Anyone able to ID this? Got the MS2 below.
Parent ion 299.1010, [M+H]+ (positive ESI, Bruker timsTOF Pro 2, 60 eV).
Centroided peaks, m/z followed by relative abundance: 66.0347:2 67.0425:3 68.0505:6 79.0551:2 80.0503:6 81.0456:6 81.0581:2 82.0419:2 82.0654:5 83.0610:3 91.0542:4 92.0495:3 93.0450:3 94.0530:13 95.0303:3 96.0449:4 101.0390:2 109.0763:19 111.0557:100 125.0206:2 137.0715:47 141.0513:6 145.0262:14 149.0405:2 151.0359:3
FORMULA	C14H13F3N2O2
GROUPS	benzene ring; trifluoromethyl
SMILES	Cc1cnn(CCOc2ccc(C(F)(F)F)cc2)c(=O)c1
